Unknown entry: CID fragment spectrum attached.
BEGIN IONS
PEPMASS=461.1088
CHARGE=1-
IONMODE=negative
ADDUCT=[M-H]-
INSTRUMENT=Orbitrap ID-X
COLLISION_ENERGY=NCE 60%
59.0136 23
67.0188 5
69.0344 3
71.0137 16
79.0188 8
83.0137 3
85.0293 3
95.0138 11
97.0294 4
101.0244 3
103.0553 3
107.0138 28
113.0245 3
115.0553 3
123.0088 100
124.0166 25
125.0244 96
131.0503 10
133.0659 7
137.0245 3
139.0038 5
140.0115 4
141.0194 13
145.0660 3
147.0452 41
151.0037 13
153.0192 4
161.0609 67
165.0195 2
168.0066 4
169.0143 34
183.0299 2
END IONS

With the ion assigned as [M-H]-, the free molecule has mass 461.1088 + 1.0073 = 462.1161.
Against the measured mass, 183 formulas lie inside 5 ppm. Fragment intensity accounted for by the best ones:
C16H15FN10O6 +0.2 ppm, 100%
C20H24F2O8S +0.2 ppm, 100%
C22H22O11 -0.3 ppm, 100%
C18H18F4N4O6 -0.4 ppm, 100%
Equal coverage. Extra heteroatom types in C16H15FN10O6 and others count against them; C22H22O11 stands (-0.3 ppm, RDBE 12).
The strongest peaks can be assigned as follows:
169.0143 C7H5O5-, loss of C15H16O6; gallate
161.0609 C10H9O2-, loss of C12H12O9
147.0452 C9H7O2-, loss of C13H14O9
125.0244 C6H5O3-, loss of C16H16O8
123.0088 C6H3O3-, loss of C16H18O8
Matched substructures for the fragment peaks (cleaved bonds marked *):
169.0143 *OC(=O)c1cc(O)c(O)c(O)c1
161.0609 *COC(=O)C=Cc1ccccc1
147.0452 *OC(=O)C=Cc1ccccc1
125.0244 *c1cc(O)c(O)c(O)c1
The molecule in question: 1-O-Galloyl-6-O-cinnamoylglucose (C22H22O11), SMILES O=C(C=Cc1ccccc1)OCC1OC(OC(=O)c2cc(O)c(O)c(O)c2)C(O)C(O)C1O.
